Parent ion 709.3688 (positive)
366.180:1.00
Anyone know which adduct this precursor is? [2M+Na]+
Elemental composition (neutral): C19H25N3O3
Which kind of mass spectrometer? Bruker timsTOF Pro 2
Collision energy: 20 eV
CCS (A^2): 266.7
